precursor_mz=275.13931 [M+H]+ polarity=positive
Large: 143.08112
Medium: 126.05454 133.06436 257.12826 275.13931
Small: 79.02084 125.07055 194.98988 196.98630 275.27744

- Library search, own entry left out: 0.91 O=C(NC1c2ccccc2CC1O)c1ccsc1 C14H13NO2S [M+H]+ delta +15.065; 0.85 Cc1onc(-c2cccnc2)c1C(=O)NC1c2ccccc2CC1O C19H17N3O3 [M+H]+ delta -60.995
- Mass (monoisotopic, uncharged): 274.1317
- Neutral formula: C15H18N2O3
- Assigned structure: O=C1CC(C(=O)NC2c3ccccc3CC2O)CCN1
- MS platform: Orbitrap ID-X
- CE: 15% (normalized)
